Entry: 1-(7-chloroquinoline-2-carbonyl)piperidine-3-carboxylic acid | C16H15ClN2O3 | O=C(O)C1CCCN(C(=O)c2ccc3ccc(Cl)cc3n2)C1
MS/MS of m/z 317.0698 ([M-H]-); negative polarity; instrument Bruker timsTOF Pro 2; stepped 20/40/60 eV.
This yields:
over 30%	273.0806 [C15H14ClN2O-], 317.0718 [C16H14ClN2O3-]
5 to 30%	163.0162, 218.0261
up to 5%	162.0111 [C9H5ClN-]
